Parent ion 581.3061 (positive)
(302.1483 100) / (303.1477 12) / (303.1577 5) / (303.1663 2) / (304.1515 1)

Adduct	[2M+Na]+
Formula	C14H21N3O3
Precursor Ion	C28H42N6NaO6+
Fragments	302.1483 C14H21N3NaO3+
Instrument	Bruker timsTOF Pro 2
Collision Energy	40 eV
Ccs	243.8
